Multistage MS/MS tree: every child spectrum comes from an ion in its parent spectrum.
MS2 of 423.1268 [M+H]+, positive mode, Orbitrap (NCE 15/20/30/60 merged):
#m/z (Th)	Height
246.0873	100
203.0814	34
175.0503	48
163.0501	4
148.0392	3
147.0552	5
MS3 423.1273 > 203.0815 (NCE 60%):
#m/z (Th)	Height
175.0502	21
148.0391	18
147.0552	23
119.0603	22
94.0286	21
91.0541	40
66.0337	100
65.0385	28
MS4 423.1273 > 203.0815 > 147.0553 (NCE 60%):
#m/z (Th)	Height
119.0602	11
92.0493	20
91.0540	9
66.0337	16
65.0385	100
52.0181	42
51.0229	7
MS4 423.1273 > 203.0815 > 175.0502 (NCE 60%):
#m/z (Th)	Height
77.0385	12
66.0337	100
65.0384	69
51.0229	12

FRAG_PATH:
C19H18F3N4O4+ -(C8H7F3N2O2)-> C11H11N2O2+ -(C3H4O)-> C8H7N2O+
C19H18F3N4O4+ -(C8H7F3N2O2)-> C11H11N2O2+ -(C2H4)-> C9H7N2O2+
Question: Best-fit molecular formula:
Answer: C19H17F3N4O4
Question: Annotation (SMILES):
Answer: O=C(NCCCn1nc(-c2ccco2)ccc1=O)Nc1ccc(OC(F)(F)F)cc1
